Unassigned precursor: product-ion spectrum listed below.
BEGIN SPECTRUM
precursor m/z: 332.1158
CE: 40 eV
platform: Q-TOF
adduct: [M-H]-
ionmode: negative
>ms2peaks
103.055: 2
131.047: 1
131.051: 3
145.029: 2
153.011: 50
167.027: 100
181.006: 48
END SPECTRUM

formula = C17H20ClN3O2
smiles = C1Oc2ccc(Cl)cc2CC1C(=O)Nc1cnn(CC(C)C)c1
